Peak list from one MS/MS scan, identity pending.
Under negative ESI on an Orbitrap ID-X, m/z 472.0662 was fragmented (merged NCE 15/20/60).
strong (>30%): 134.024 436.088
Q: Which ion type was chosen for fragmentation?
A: [M+Cl]-
Q: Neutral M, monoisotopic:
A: 437.0967
Q: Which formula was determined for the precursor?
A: C20H23ClNO6S2-
Q: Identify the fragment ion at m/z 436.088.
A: C20H22NO6S2-
Q: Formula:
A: C20H23NO6S2
Q: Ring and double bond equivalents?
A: 10
Q: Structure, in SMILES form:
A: CC(C)Oc1ccccc1NC(=O)c1ccc(S(=O)(=O)C2CCS(=O)(=O)C2)cc1
